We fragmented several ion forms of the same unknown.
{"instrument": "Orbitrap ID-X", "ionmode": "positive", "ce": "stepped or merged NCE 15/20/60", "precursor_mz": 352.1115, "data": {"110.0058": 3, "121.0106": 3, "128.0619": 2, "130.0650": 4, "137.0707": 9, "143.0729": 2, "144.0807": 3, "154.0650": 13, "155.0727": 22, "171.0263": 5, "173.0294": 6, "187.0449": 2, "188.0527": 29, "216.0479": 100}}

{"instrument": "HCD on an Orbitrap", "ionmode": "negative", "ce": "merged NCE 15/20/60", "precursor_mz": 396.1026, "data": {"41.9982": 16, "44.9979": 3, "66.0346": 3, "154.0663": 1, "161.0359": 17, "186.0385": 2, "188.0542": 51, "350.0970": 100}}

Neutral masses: 351.1042 from 352.1115 as [M+H]+, 351.1044 from 396.1026 as [M+HCOO]-.
Q: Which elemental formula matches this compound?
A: C19H17N3O2S
Q: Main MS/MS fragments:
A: from the [M+H]+ precursor, 216.0479 C12H10NOS+, 188.0527 C11H10NS+, 173.0294 C10H7NS+, 171.0263 C11H7S+, 137.0707 C7H9N2O+
Q: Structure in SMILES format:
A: NC(=O)c1cccc(NC(=O)c2c(-n3cccc3)sc3c2CCC3)c1
